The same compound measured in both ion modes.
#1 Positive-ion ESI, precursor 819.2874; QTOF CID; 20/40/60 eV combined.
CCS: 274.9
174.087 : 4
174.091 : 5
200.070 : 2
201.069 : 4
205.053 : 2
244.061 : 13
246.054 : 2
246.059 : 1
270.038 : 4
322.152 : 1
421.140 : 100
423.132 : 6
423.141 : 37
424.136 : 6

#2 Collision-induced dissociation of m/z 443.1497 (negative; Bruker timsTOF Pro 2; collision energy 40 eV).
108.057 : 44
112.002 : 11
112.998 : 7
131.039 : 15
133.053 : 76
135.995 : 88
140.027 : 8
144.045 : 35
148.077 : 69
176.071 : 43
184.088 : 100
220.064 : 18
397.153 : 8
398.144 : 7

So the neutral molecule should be 398.1491 from 819.2874 as [2M+Na]+, 398.1515 from 443.1497 as [M+HCOO]-.
{"formula": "C21H23ClN4O2", "fragments": "from the [M+HCOO]- precursor, 184.088 C11H10N3-, 148.077 C9H10NO-, 135.995 C7H3ClN-, 133.053 C6H5N4-, 108.057 C5H6N3-", "smiles": "COCc1ccccc1CNC(=O)NC(c1ccc(Cl)cc1)c1nccn1C"}
